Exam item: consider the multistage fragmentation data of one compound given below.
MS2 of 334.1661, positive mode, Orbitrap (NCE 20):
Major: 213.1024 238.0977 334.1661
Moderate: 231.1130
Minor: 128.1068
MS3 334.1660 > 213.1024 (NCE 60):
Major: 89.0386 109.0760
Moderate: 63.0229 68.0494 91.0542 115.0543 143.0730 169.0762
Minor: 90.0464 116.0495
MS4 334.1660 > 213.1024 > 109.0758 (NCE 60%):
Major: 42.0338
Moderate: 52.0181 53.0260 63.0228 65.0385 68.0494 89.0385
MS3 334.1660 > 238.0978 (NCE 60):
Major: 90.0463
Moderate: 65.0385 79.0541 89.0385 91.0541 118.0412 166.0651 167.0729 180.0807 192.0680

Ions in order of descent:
C19H20N5O+ -(C6H7N3)-> C13H13N2O+ -(C7H4O)-> C6H9N2+
C19H20N5O+ -(C5H8N2)-> C14H12N3O+
Name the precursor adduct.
[M+H]+
Which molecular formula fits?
C19H19N5O
Which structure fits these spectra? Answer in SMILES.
Cc1cc(C)n(Cc2cccc(C(=O)NN=Cc3cccnc3)c2)n1
